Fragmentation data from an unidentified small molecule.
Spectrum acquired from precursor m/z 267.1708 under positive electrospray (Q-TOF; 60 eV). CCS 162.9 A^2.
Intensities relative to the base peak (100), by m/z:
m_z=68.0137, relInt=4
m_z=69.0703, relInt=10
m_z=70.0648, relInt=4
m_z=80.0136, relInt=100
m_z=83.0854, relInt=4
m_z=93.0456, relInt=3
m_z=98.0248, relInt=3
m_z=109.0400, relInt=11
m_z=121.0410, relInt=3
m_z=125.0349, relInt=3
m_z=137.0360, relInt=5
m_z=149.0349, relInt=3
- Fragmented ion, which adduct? [M+H]+
- Monoisotopic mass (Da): 266.1630
- Annotate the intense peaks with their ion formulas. 137.0360 C6H5N2O2+, 109.0400 C5H5N2O+, 83.0854 C6H11+, 80.0136 C4H2NO+, 69.0703 C5H9+
- Which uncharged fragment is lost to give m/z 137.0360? C8H18O
- Assigned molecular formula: C14H22N2O3
- What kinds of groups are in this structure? ester, methoxy, tertiary amine, pyrrolidine
- SMILES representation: CC(C)(C)C1CCCN1Cc1oncc1C(=O)OC
